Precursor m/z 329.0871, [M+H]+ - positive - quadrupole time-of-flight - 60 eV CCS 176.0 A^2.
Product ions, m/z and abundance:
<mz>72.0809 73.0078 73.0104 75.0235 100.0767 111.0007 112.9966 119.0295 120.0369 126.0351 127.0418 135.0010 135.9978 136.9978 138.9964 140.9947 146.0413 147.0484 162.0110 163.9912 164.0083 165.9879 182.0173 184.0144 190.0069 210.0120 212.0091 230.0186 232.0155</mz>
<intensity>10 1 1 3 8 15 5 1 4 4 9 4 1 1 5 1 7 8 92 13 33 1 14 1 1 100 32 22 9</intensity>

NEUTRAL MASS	328.0790
FRAGMENTS	230.0186 C10H7ClF2NO+; 210.0120 C10H6ClFNO+; 182.0173 C9H6ClFN+; 162.0110 C9H5ClN+; 100.0767 C5H10NO+; 72.0809 C4H10N+
FORMULA	C15H15ClF2N2O2
GROUPS	amide, benzene ring, pyridine, aryl chloride
SMILES	CC(C)NC(=O)COc1cc(C(F)F)nc2ccc(Cl)cc12
